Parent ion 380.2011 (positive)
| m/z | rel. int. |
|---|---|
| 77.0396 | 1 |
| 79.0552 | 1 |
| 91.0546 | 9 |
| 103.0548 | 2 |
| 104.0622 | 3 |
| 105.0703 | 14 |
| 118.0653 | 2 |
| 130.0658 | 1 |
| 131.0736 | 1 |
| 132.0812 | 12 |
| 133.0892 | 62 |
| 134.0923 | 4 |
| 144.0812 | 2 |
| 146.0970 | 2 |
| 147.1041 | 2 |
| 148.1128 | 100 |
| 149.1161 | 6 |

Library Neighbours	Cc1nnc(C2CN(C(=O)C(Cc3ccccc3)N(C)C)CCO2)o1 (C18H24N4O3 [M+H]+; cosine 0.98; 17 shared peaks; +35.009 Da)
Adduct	[M+H]+
Formula	C19H29N3O3S
Fragments	148.1128 C10H14N+, 133.0892 C9H11N+, 132.0812 C9H10N+, 105.0703 C8H9+, 104.0622 C8H8+, 91.0546 C7H7+
Diagnostic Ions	91.0546 = benzyl/tropylium
Rdbe	7
Smiles	CN(C)C(Cc1ccccc1)C(=O)NC1CCN(S(=O)(=O)C2CC2)CC1
Instrument	Bruker timsTOF Pro 2
Collision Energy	60 eV
Ccs	184.5
